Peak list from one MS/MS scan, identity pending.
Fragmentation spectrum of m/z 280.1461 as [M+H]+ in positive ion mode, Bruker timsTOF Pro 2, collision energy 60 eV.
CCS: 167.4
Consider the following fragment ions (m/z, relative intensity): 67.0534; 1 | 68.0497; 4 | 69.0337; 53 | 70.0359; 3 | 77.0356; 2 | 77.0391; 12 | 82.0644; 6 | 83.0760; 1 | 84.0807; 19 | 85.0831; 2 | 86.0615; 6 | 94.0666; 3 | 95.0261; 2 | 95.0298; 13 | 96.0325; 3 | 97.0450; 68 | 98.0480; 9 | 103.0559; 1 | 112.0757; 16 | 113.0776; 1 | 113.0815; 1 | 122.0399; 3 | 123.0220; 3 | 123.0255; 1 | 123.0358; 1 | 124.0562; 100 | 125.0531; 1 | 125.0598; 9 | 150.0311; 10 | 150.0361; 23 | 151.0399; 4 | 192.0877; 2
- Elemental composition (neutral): C14H18FN3O2
- Compound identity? 2-(4-fluorophenyl)-2-[(2-methylpyrrolidin-3-yl)formamido]acetamide
- Which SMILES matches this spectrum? CC1NCCC1C(=O)NC(C(N)=O)c1ccc(F)cc1
